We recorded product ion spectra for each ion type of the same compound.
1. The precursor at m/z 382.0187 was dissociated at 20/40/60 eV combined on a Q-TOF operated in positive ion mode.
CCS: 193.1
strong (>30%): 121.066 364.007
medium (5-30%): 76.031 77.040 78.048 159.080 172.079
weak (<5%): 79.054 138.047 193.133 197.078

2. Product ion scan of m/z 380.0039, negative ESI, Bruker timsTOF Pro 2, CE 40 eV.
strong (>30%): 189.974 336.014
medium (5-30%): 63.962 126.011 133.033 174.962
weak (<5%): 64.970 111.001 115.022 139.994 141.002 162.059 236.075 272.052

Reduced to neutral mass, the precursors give 381.0114 from 382.0187 as [M+H]+; 381.0112 from 380.0039 as [M-H]-.
1. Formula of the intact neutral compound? C13H16ClNO6S2
2. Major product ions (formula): from the [M-H]- precursor, 336.014 C12H15ClNO4S2-, 189.974 C6H5ClNO2S-, 174.962 C6H4ClO2S-, 133.033 C5H9O2S-, 63.962 O2S-
3. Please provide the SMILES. O=C(O)c1ccc(S(=O)(=O)NCC2CCCS(=O)(=O)C2)c(Cl)c1
